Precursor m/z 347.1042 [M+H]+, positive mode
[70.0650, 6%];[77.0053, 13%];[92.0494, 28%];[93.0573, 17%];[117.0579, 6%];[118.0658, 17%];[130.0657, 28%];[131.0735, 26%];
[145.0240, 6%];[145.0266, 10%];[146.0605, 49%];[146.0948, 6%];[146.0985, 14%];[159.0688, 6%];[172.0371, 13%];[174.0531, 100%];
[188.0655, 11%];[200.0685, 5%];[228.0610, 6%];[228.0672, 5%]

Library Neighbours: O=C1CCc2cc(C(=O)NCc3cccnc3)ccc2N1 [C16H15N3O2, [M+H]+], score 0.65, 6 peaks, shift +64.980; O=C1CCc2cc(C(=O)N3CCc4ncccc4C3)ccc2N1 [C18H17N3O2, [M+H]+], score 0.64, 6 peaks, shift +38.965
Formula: C15H17F3N2O2S
Precursor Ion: C15H18F3N2O2S+
Smiles: O=C1C(N2CCS(=O)CC2)CCN1c1ccc(C(F)(F)F)cc1
Instrument: Bruker timsTOF Pro 2
Collision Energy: 60 eV
Ccs: 177.9
